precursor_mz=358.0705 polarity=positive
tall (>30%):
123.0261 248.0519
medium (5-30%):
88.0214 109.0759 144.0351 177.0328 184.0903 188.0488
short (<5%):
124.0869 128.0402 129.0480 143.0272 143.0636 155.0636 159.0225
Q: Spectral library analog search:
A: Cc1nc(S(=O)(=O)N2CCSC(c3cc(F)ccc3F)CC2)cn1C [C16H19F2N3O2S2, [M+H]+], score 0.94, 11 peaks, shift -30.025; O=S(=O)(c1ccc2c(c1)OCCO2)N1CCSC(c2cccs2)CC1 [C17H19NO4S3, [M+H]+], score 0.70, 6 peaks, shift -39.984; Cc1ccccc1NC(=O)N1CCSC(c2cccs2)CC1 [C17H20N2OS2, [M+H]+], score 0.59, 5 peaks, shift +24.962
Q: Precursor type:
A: [M+H]+
Q: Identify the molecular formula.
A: C14H19N3O2S3
Q: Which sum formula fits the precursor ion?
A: C14H20N3O2S3+
Q: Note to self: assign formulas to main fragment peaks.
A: 248.0519 C8H14N3O2S2+, 188.0488 C6H10N3O2S+, 184.0903 C8H14N3S+, 123.0261 C7H7S+, 88.0214 C3H6NS+
Q: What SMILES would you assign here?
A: Cc1nc(S(=O)(=O)N2CCSC(c3cccs3)CC2)cn1C
Q: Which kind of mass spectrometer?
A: Orbitrap ID-X
Q: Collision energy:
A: NCE 30%
